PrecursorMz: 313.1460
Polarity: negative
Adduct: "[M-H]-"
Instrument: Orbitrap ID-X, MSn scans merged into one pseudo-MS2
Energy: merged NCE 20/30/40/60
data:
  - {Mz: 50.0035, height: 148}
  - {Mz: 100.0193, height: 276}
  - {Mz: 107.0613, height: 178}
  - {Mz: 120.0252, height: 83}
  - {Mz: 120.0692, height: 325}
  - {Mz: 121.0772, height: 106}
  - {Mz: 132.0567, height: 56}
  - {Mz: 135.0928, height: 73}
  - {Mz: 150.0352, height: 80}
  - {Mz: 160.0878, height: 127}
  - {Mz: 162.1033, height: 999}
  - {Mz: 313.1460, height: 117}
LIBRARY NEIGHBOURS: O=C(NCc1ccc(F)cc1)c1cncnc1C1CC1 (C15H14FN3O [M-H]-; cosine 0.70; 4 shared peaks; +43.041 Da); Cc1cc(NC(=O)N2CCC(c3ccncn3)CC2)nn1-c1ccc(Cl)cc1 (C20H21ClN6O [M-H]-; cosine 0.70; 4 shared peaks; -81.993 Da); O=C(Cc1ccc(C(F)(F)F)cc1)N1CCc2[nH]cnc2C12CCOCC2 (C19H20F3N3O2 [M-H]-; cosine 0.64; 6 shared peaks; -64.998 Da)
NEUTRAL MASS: 314.1543
FORMULA: C17H19FN4O
FRAGMENTS: 162.1033 C9H12N3-; 160.0878 C9H10N3-; 135.0928 C8H11N2-; 121.0772 C7H9N2-; 120.0692 C7H8N2-; 107.0613 C6H7N2-; 100.0193 C7H2N-; 50.0035 C3N-
SMILES: O=C(NCc1ccc(F)cc1)N1CCn2nc(C3CC3)cc2C1
